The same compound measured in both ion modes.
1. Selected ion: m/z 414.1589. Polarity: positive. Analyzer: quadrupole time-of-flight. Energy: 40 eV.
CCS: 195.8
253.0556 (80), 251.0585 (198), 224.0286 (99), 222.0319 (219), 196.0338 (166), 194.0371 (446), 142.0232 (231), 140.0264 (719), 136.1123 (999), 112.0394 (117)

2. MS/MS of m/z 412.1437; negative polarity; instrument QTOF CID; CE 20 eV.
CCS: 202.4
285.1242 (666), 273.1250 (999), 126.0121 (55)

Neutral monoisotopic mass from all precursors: 413.1516 from 414.1589 as [M+H]+, 413.1510 from 412.1437 as [M-H]-.
{"formula": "C22H24ClN3O3", "fragments": "from the [M-H]- precursor, 285.1242 C16H17N2O3-; 273.1250 C15H17N2O3-; 126.0121 C6H5ClN-", "smiles": "Cc1cc(C)c(NC(=O)CNC(=O)C2CC(=O)N(c3ccccc3Cl)C2)c(C)c1", "name": "2-{[1-(2-chlorophenyl)-5-oxopyrrolidin-3-yl]formamido}-N-(2,4,6-trimethylphenyl)acetamide"}
